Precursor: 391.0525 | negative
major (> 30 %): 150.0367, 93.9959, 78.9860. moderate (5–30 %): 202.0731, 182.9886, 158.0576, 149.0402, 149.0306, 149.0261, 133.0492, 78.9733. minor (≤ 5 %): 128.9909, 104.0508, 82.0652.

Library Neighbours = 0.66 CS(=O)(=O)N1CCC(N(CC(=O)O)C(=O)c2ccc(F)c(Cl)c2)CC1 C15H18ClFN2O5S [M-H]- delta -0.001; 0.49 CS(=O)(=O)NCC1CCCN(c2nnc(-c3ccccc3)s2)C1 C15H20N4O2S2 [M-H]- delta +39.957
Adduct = [M-H]-
Candidate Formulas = C25H13O3P (-1.2 ppm), C18H14ClF5O2 (-1.2 ppm), C15H18ClFN2O5S (-2.9 ppm), C17H22Cl2O4S (-4.6 ppm), C16H8N8O5 (-5.1 ppm); 222 CHNOPSFCl formulas within 10 ppm
Formula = C15H18ClFN2O5S
Precursor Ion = C15H17ClFN2O5S-
Fragments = 150.0367 C8H5FNO-; 93.9959 CH4NO2S-; 78.9860 CH3O2S-
Rdbe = 7
Groups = carboxylic acid, amide, sulfonamide, benzene ring, piperidine, aryl fluoride, aryl chloride
Smiles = CS(=O)(=O)N1CCC(N(CC(=O)O)C(=O)c2ccc(F)cc2Cl)CC1
Instrument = Bruker timsTOF Pro 2
Collision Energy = 60 eV
Ccs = 182.9
